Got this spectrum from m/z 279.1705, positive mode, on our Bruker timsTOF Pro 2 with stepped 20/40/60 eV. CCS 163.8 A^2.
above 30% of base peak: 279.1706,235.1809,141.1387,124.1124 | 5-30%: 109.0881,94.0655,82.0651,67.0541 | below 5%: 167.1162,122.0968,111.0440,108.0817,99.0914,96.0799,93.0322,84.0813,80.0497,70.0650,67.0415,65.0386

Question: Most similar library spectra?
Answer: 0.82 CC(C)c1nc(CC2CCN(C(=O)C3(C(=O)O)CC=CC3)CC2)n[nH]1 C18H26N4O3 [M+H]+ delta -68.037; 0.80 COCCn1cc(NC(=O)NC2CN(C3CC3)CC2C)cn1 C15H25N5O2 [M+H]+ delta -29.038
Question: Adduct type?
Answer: [M+H]+
Question: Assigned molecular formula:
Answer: C15H22N2O3
Question: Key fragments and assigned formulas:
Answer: 235.1809 C14H23N2O+; 141.1387 C8H17N2+; 124.1124 C8H14N+
Question: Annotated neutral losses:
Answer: CO2 (carbon dioxide) to 235.1809
Question: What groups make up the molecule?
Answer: carboxylic acid, amide, tertiary amine, pyrrolidine
Question: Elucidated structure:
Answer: CC1CN(C2CC2)CC1NC(=O)C1(C(=O)O)CC=CC1
